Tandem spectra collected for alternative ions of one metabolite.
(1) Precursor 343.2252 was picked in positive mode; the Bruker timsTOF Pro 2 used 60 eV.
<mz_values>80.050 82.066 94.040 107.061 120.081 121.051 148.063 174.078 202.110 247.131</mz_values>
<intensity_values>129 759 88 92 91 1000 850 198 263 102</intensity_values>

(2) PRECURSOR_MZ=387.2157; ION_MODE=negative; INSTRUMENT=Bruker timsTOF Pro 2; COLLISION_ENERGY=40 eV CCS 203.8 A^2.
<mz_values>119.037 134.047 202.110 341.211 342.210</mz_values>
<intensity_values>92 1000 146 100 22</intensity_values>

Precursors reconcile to 342.2179 from 343.2252 as [M+H]+, 342.2175 from 387.2157 as [M+HCOO]-.
Proposed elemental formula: C18H26N6O
Which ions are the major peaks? from the [M+HCOO]- precursor, 341.211 C18H25N6O-; 202.110 C10H12N5-; 134.047 C5H4N5-; 119.037 C5H3N4-
Identify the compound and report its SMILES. C1CCCCCC1NC(=O)C1CCN(c2ccc3nncn3n2)CC1
